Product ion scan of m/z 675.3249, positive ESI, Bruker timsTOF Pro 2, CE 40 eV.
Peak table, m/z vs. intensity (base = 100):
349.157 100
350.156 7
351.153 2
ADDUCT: [2M+Na]+
FORMULA: C16H26N2O3S
